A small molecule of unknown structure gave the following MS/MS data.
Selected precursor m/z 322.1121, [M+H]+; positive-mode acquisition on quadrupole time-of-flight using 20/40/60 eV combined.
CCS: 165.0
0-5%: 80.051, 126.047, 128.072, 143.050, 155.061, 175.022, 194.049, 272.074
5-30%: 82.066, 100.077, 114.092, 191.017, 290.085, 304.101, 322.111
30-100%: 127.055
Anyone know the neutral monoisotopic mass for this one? 321.1035. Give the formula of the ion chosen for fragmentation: C16H20NO4S+. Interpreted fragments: 304.101 C16H18NO3S+; 290.085 C15H16NO3S+; 191.017 C10H7O2S+; 175.022 C10H7OS+; 127.055 C10H7+; 114.092 C6H12NO+; 100.077 C5H10NO+; 82.066 C5H8N+. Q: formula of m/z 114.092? C6H12NO+. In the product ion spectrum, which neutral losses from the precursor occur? H2O (water) to 304.101; CH4O (methanol) to 290.085. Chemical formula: C16H19NO4S. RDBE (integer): 8. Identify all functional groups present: alcohol, methoxy, sulfonamide, benzene ring, pyrrolidine. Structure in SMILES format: COC1CC(CO)N(S(=O)(=O)c2cccc3ccccc23)C1.
